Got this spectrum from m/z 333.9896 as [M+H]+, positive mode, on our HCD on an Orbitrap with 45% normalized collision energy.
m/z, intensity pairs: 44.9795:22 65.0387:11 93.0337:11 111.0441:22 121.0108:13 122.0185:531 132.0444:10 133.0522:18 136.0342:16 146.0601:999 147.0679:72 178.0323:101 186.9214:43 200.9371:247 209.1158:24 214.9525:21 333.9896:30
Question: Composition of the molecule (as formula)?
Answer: C15H12BrNOS
Question: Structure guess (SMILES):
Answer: Brc1ccc(SCCc2nc3ccccc3o2)cc1
Question: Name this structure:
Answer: 2-{2-[(4-bromophenyl)sulfanyl]ethyl}-1,3-benzoxazole
